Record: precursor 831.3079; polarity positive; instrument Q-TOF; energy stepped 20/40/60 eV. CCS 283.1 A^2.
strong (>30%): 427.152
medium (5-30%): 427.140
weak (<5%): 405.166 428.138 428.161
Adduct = [2M+Na]+
Neutral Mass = 404.1597
Formula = C21H20N6O3
Precursor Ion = C42H40N12NaO6+
